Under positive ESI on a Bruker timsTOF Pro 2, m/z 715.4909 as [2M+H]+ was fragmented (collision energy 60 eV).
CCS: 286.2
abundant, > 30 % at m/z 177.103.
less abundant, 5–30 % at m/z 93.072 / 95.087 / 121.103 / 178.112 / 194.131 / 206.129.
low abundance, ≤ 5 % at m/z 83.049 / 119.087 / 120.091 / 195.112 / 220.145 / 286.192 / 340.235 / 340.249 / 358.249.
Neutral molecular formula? C21H31N3O2
Translate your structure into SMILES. O=C(c1cc(C2CCCCC2)n[nH]1)N1CC2(CCC2)C1C1CCOCC1
